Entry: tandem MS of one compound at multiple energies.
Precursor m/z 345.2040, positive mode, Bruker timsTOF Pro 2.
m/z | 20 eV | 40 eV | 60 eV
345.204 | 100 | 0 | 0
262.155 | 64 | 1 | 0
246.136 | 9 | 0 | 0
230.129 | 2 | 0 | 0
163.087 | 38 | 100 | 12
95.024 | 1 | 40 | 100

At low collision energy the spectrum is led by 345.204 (C17H25N6O2+); at high energy, 95.024 (C4H3N2O+) takes over.
adduct	[M+H]+
fragments	262.155 C14H20N3O2+, 163.087 C9H11N2O+, 95.024 C4H3N2O+
formula	C17H24N6O2
smiles	COC1CC(c2nncn2C)N(C(=O)c2ccn(C3CCCC3)n2)C1
name	3-[(2S,4R)-1-(1-cyclopentyl-1H-pyrazole-3-carbonyl)-4-methoxypyrrolidin-2-yl]-4-methyl-4H-1,2,4-triazole
